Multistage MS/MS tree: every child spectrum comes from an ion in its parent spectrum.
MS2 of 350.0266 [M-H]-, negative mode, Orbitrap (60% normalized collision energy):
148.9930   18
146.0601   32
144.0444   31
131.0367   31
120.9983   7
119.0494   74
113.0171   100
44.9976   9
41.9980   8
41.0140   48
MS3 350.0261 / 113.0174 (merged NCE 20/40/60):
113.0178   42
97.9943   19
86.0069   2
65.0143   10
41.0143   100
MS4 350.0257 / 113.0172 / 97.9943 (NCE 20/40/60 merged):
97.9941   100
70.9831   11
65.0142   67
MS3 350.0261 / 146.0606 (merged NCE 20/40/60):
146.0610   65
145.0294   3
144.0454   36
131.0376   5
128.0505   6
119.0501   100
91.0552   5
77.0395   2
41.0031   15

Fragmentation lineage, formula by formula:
C14H12N3O4S2-, minus C10H7NO4S gives C4H5N2S-, minus CH3 gives C3H2N2S-
C14H12N3O4S2-, minus C5H4N2O3S2 gives C9H8NO-
{"formula": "C14H13N3O4S2", "class": "Organoheterocyclic compounds > Benzothiazines", "smiles": "Cc1cnc(NC(=O)C2=C(O)c3ccccc3S(=O)(=O)N2C)s1", "name": "meloxicam"}
